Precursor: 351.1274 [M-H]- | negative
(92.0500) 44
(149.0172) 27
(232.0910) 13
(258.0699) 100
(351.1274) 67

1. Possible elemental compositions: C20H21N2O2P (+1.7 ppm), C12H22F5N2O2P (+2.2 ppm), C19H20N4OS (-3.1 ppm); 41 CHNOPSFCl formulas within 5 ppm
2. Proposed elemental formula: C19H20N4OS
3. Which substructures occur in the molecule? amide; tertiary amine; benzene ring; piperazine; thiazole
4. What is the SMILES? O=C(CN1CCN(c2nc3ccccc3s2)CC1)Nc1ccccc1
5. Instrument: Orbitrap ID-X
6. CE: NCE 20%
